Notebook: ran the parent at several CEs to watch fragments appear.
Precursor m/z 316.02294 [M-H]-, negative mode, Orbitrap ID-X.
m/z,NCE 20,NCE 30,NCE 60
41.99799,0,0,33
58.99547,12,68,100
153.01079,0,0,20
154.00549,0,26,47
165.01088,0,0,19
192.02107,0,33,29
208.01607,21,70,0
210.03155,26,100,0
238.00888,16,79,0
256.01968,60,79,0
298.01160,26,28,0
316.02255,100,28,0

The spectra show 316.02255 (C13H15ClNO2S2-) as the strongest signal at low energy, with 58.99547 (C2H3S-) taking its place at high energy.
formula: C13H16ClNO2S2
smiles: O=C(NCC1(O)CSCCSC1)c1cccc(Cl)c1
name: 3-Chloro-N-[(6-hydroxy-1,4-dithiepan-6-yl)methyl]benzamide
